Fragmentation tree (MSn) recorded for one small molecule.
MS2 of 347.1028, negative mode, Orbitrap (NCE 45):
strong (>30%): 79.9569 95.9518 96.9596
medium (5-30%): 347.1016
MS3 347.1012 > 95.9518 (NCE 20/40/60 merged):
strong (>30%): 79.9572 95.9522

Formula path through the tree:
C12H19N4O6S- -(C12H19N4O2)-> O4S-
Q: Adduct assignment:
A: [M-H]-
Q: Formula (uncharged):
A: C12H20N4O6S
Q: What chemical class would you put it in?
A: Carboxylic acids and derivatives
Q: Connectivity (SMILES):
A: O=C(NC1CCNCC1)C1CCC2CN1C(=O)N2OS(=O)(=O)O
Q: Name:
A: Relebactam
